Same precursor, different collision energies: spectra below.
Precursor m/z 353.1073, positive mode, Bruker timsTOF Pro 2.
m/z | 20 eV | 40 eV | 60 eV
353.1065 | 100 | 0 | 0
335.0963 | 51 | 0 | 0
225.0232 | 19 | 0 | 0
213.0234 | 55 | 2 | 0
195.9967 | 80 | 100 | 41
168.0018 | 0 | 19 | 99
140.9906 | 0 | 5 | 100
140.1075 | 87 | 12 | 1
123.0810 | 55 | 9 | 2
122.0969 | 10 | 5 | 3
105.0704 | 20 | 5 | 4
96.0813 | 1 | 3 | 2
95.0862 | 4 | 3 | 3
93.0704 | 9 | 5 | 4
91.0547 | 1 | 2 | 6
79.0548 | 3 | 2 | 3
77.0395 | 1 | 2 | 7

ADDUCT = [M+H]+
FORMULA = C17H18ClFN2O3
SMILES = O=C(NC1CC(O)C12CCOCC2)c1[nH]c2ccc(F)cc2c1Cl
